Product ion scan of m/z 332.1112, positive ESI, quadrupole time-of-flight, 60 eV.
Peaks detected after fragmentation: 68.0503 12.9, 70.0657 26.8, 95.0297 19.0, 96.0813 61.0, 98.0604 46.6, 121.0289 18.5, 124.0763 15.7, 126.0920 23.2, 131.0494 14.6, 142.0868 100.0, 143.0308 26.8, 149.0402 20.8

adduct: [M+H]+
neutral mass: 331.1031
precursor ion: C15H17F3NO4+
fragments: 143.0308 C7H5F2O+, 142.0868 C7H12NO2+, 98.0604 C5H8NO+, 96.0813 C6H10N+, 70.0657 C4H8N+
diagnostic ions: 70.0657 = pyrrolinium (proline/pyrrolidine immonium)
formula: C15H16F3NO4
rdbe: 7
groups: carboxylic acid, amide, benzene ring, pyrrolidine, trifluoromethyl
smiles: CC(Oc1ccccc1C(F)(F)F)C(=O)N1CCC(C(=O)O)C1
name: 1-{2-[2-(trifluoromethyl)phenoxy]propanoyl}pyrrolidine-3-carboxylic acid
